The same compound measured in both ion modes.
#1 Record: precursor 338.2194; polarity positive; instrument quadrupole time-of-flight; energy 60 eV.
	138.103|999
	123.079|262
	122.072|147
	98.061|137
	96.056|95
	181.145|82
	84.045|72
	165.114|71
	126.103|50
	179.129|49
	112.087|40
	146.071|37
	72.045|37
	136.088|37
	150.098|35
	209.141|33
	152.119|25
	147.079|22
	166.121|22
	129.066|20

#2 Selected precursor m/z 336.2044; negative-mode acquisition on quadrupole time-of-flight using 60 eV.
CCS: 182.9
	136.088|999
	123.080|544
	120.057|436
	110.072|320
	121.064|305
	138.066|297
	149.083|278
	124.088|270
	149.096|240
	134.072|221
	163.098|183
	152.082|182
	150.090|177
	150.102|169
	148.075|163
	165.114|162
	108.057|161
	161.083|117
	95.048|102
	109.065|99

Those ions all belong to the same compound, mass 337.2121 from 338.2194 as [M+H]+; 337.2117 from 336.2044 as [M-H]-.
1. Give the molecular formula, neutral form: C16H27N5O3
2. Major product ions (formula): from the [M+H]+ precursor, 181.145 C9H17N4+; 138.103 C7H12N3+; 122.072 C6H8N3+; 98.061 C5H8NO+; 96.056 C4H6N3+
3. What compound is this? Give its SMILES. CC(C)c1n[nH]c(C2CN(CC(=O)NC3CCOCC3)CCO2)n1
4. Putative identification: N-(oxan-4-yl)-2-{2-[3-(propan-2-yl)-1H-1,2,4-triazol-5-yl]morpholin-4-yl}acetamide
